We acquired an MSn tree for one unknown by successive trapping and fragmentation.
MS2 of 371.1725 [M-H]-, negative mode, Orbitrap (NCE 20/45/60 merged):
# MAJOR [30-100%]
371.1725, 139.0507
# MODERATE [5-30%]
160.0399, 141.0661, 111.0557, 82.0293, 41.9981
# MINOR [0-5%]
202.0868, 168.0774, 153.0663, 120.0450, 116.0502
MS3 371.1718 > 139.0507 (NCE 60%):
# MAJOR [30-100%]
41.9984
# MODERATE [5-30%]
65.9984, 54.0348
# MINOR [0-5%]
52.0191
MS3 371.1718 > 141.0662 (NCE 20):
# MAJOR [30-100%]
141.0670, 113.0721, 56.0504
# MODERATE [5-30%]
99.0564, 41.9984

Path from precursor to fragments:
C19H23N4O4- -(C13H16N2O2)-> C6H7N2O2-
C19H23N4O4- -(C13H14N2O2)-> C6H9N2O2-
What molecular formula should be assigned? C19H24N4O4. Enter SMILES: CC(C)C(NC(=O)c1ccccc1)C(=O)NCc1cc(=O)n(C)c(=O)n1C.
